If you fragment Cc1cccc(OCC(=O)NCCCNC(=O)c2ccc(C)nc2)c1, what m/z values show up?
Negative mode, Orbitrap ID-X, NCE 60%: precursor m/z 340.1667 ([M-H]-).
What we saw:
strong (>30%): 41.9983 [CNO-] 92.0505 [C6H6N-] 107.0503 [C7H7O-] 132.0820 [C9H10N-]
medium (5-30%): 106.0663 [C7H8N-]
